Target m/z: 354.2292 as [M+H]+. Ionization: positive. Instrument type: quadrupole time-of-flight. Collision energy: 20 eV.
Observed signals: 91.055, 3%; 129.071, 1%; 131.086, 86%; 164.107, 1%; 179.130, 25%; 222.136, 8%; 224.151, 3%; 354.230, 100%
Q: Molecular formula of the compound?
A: C20H27N5O
Q: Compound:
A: N-[cyclopropyl(phenyl)methyl]-2-[4-(5-methyl-1H-pyrazol-3-yl)piperazin-1-yl]acetamide
Q: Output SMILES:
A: c1ccccc1C(NC(=O)CN1CCN(c2cc(C)[nH]n2)CC1)C1CC1
